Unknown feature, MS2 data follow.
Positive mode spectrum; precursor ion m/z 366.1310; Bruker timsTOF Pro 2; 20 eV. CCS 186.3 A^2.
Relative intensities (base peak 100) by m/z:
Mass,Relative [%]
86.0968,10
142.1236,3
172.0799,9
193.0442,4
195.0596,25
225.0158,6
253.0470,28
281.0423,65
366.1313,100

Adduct [M+H]+ -> M = 366.1310 - 1.0073 = 365.1237 Da
100 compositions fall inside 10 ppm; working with C17H23N3O2S2 (+1.5 ppm; RDBE 8).
With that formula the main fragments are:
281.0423 C12H13N2O2S2+, loss of piperidine (C5H11N)
253.0470 C11H13N2OS2+, loss of C6H11NO
225.0158 C9H9N2OS2+, loss of C8H15NO
195.0596 C9H11N2OS+, loss of C8H13NOS
193.0442 C9H9N2OS+, loss of C8H15NOS
172.0799 C8H14NOS+, loss of C9H10N2OS
86.0968 C5H12N+, loss of C12H12N2O2S2
Observed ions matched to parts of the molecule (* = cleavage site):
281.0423 *C(=O)C(C)SCc1nc2sc(C)c(C)c2c(=O)[nH]1
253.0470 *C(C)SCc1nc2sc(C)c(C)c2c(=O)[nH]1
225.0158 *SCc1nc2sc(C)c(C)c2c(=O)[nH]1
195.0596 *Cc1nc2sc(C)c(C)c2c(=O)[nH]1
Structure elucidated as Cc1sc2nc(CSC(C)C(=O)N3CCCCC3)[nH]c(=O)c2c1C; its formula is C17H23N3O2S2.
